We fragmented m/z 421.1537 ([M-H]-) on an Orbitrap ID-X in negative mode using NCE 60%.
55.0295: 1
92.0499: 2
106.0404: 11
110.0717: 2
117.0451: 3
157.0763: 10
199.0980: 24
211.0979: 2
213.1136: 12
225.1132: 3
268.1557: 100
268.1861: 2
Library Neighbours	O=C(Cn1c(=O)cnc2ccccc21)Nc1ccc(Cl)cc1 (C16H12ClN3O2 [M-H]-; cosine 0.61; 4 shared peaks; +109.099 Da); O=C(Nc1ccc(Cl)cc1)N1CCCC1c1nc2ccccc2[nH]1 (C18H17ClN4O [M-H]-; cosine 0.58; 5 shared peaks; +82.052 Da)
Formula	C22H23ClN6O
Precursor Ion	C22H22ClN6O-
Fragments	268.1557 C15H18N5-; 225.1132 C13H13N4-; 213.1136 C12H13N4-; 199.0980 C11H11N4-; 157.0763 C10H9N2-; 117.0451 C7H5N2-; 106.0404 C5H4N3-
Rdbe	14
Groups	aniline nitrogen, urea, benzene ring, piperazine, pyrimidine, aryl chloride
Smiles	Cc1cc(Nc2ccccc2)nc(N2CCN(C(=O)Nc3ccc(Cl)cc3)CC2)n1
Name	N-(4-CHLOROPHENYL)-4-[4-METHYL-6-(PHENYLAMINO)PYRIMIDIN-2-YL]PIPERAZINE-1-CARBOXAMIDE
